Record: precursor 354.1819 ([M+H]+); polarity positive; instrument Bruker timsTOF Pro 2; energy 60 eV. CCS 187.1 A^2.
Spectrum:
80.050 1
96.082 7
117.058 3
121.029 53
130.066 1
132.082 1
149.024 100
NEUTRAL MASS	353.1739
PRECURSOR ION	C20H24N3O3+
FRAGMENTS	149.024 C8H5O3+, 121.029 C7H5O2+, 96.082 C6H10N+
FORMULA	C20H23N3O3
RDBE	11
GROUPS	amide, tertiary amine, benzene ring, pyridine, pyrrolidine
SMILES	CN(CC1CCN(C)C1c1cccnc1)C(=O)c1ccc2c(c1)OCO2
